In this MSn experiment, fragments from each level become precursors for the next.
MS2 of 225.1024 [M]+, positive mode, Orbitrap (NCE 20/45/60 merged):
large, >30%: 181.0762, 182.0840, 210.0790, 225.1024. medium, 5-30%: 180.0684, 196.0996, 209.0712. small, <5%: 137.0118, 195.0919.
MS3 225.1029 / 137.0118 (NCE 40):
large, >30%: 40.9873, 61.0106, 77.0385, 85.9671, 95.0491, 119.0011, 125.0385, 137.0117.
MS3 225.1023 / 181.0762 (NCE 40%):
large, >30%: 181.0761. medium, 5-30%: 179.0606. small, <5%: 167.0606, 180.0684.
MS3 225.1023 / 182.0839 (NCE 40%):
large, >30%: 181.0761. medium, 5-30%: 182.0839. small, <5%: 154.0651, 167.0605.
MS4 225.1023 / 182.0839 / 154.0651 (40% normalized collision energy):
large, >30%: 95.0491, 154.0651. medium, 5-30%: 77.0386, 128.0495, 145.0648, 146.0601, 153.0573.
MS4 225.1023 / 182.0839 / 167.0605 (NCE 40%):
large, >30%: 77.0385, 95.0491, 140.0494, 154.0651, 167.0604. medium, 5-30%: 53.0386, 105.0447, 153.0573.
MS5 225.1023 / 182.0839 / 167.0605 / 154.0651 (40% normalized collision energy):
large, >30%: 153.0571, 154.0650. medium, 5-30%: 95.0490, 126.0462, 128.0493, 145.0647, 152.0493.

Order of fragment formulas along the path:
C14H13N2O+, minus C2H4O gives C12H9N2+
C14H13N2O+, minus C2H3O gives C12H10N2+, minus CH2N gives C11H8N+
C14H13N2O+, minus C2H3O gives C12H10N2+, minus CH3 gives C11H7N2+
Which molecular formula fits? C14H13N2O+
Superclass/class: Benzodiazines
Give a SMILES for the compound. COc1cccc2c1nc1ccccc1[n+]2C
Record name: 1-methoxy-5-methylphenazin-5-ium
